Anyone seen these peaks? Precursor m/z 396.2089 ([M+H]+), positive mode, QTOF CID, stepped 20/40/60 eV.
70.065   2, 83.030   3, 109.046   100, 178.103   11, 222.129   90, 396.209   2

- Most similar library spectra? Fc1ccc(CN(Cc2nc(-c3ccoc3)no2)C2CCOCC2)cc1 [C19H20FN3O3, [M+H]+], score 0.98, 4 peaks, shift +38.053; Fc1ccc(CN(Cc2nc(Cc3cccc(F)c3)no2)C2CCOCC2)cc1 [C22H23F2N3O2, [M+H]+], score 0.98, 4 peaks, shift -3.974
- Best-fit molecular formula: C23H26FN3O2
- So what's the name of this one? N-[(4-fluorophenyl)methyl]-N-({3-[(2-methylphenyl)methyl]-1,2,4-oxadiazol-5-yl}methyl)oxan-4-amine
- Structure, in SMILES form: Cc1ccccc1Cc1noc(CN(Cc2ccc(F)cc2)C2CCOCC2)n1
